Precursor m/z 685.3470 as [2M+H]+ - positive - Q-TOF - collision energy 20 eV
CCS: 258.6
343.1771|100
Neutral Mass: 342.1692
Formula: C18H22N4O3
Fragments: 343.1771 C18H23N4O3+
